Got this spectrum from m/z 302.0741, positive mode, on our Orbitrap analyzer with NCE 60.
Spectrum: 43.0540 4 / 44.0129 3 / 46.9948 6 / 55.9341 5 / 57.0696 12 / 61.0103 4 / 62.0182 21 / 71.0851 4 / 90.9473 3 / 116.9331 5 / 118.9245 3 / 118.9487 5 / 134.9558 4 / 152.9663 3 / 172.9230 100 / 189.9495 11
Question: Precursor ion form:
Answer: [M+H]+
Question: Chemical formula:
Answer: C13H20BrNO2
Question: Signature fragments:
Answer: 57.0696 = butyl cation
Question: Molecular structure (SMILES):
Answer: CC(C)CCCC(C)NC(=O)c1ccc(Br)o1
